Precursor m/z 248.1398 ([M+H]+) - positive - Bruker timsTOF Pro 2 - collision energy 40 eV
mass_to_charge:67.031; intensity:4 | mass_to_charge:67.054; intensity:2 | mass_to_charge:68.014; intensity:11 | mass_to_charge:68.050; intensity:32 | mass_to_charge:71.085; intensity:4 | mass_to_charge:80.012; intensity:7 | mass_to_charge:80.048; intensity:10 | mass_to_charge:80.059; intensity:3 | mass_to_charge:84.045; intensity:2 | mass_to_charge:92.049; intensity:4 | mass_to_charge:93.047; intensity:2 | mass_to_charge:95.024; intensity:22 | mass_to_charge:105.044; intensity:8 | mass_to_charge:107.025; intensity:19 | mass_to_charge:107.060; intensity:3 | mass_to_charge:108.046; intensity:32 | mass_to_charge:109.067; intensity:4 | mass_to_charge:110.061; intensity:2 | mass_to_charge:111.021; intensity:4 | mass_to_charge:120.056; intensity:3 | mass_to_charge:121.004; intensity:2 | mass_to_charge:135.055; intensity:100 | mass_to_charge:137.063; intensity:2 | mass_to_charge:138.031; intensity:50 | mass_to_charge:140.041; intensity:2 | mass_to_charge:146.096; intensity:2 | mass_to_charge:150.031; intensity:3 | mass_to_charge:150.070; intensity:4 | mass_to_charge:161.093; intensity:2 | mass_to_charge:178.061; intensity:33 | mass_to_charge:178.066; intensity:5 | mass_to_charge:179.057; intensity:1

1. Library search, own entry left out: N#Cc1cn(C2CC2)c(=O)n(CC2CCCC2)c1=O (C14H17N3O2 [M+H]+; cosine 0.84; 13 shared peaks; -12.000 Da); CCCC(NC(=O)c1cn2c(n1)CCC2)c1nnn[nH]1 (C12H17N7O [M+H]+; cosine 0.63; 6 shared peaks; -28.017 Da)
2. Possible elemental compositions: C13H17N3O2 (+1.8 ppm), C10H18FN3O3 (-2.8 ppm), C8H18ClN7 (+5.3 ppm), C12H22ClNO2 (-5.6 ppm); 6 CHNOPSFCl formulas within 10 ppm
3. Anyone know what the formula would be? C13H17N3O2
4. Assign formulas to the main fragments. 178.061 C8H8N3O2+, 150.031 C6H4N3O2+, 138.031 C5H4N3O2+, 135.055 C7H7N2O+, 107.060 C6H7N2+, 105.044 C6H5N2+, 71.085 C5H11+
5. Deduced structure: CC(C)CCn1c(=O)c(C#N)cn(C2CC2)c1=O
